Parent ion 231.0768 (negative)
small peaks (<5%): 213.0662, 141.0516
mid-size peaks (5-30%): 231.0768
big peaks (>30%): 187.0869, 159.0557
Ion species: [M-H]-
Neutral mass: 232.0848
Which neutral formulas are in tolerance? C9H16ClF3O (-0.4 ppm), C7H13ClN6O (+0.6 ppm), C7H12F4N2O2 (+2.5 ppm), C12H12N2O3 (-3.1 ppm); 8 CHNOPSFCl formulas within 5 ppm
Identify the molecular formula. C12H12N2O3
Mass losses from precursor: H2O (water) to 213.0662; CO2 (carbon dioxide) to 187.0869
Detected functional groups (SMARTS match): carboxylic acid, benzene ring, pyrimidine
Exam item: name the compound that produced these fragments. 2-(2-methyl-4-oxoquinazolin-3(4H)-yl)propanoic acid
Canonical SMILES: Cc1nc2ccccc2c(=O)n1C(C)C(=O)O
Instrument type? Orbitrap ID-X
Which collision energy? 15% (normalized)
